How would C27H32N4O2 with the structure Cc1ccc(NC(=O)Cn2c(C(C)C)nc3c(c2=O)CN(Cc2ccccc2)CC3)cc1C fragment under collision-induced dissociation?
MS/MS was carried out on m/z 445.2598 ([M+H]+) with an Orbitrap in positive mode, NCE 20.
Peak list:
445.259 100 C27H33N4O2+
326.186 93 C19H24N3O2+
324.170 36 C19H22N3O2+
234.124 10 C12H16N3O2+
